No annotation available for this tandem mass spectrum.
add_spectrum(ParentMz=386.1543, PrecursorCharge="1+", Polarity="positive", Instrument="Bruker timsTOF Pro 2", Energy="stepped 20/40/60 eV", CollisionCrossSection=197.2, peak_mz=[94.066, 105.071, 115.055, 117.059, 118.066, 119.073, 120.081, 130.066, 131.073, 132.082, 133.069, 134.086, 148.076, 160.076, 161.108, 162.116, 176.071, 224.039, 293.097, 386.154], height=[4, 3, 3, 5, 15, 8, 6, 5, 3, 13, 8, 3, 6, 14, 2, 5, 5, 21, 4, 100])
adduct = [M+H]+
formula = C20H23N3O3S
smiles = O=C1CCCc2cc(S(=O)(=O)N3CCC(Nc4ccccc4)C3)ccc2N1
